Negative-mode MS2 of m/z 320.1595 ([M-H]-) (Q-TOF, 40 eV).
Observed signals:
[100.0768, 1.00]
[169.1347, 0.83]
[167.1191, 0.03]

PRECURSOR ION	C14H21F3N3O2-
FORMULA	C14H22F3N3O2
RDBE	4
GROUPS	amide, urea, piperazine, trifluoromethyl
SMILES	CC(C)(C)C(=O)N1CCN(C(=O)NC2(C(F)(F)F)CC2)CC1
